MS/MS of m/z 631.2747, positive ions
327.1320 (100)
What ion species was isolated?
[2M+Na]+
Determine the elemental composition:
C16H20N2O4
Q: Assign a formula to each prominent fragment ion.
327.1320 C16H20N2NaO4+
MS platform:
Bruker timsTOF Pro 2
Which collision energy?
60 eV
Collision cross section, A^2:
232.5
